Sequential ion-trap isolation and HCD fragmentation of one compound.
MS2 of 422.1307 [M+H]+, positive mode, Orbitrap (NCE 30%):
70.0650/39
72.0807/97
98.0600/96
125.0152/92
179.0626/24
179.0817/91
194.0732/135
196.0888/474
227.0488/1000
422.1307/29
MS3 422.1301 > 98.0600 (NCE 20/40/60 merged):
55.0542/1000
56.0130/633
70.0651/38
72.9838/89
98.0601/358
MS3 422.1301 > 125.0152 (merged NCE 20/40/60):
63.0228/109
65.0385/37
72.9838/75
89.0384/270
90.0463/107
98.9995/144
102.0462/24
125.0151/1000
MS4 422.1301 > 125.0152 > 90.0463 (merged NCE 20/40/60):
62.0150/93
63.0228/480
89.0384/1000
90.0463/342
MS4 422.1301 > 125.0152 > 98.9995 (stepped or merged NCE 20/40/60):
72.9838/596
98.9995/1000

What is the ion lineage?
C20H25ClN3O3S+ -(C15H17ClN2O2S)-> C5H8NO+
C20H25ClN3O3S+ -(C13H19N3O3S)-> C7H6Cl+ -(Cl)-> C7H6+
C20H25ClN3O3S+ -(C13H19N3O3S)-> C7H6Cl+ -(C2H2)-> C5H4Cl+
FORMULA	C20H24ClN3O3S
SMILES	O=C(c1cc(S(=O)(=O)N2CCCC2Cc2ccccc2Cl)c[nH]1)N1CCCC1
